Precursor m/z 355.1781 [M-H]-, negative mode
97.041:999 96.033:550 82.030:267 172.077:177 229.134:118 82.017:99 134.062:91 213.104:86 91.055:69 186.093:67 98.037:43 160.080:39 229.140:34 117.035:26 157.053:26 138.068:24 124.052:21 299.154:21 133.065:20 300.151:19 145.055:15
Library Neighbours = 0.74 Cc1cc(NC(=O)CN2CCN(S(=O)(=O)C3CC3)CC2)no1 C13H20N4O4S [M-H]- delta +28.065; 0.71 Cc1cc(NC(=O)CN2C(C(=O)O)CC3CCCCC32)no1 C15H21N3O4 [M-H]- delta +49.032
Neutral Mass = 356.1848
Formula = C19H24N4O3
Precursor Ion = C19H23N4O3-
Groups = amide; tertiary amine; benzene ring; piperidine
Smiles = n1oc(C)cc1NC(=O)CN1CCC(NC(=O)c2ccccc2C)CC1
Instrument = Bruker timsTOF Pro 2
Collision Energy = 60 eV
Ccs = 187.4
